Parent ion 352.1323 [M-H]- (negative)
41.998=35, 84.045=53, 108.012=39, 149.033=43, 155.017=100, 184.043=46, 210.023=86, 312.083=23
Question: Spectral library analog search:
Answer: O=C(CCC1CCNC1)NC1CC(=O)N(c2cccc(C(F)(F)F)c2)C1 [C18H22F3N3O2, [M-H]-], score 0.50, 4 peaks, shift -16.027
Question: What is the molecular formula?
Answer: C16H23N3O4S
Question: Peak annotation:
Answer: 210.023 C9H8NO3S-; 184.043 C8H10NO2S-; 155.017 C7H7O2S-; 84.045 C4H6NO-; 41.998 CNO-
Question: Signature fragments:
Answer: 41.998 = cyanate
Question: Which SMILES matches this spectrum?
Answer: CC(CN1CCCC1=O)NC(=O)NCc1ccc(S(C)(=O)=O)cc1
Question: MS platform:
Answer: Orbitrap ID-X
Question: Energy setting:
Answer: NCE 30
